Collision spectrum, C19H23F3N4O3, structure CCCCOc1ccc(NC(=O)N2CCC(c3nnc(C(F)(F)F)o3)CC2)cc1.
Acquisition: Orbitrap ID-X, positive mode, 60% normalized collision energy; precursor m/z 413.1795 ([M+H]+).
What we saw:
222.085	33
205.058	100
110.084	22
110.060	13
109.076	25
95.049	33
82.065	13
67.054	20
